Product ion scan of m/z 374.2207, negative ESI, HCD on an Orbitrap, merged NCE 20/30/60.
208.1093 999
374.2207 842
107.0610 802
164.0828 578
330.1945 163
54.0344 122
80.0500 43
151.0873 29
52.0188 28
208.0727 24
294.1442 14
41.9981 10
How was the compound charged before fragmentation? [M-H]-. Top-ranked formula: C19H29N5O3. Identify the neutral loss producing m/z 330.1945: C2H4O. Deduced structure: Cc1nn(CCOC)c(C)c1CN(C)C(=O)c1n[nH]c2c1CC(C)OC2C.
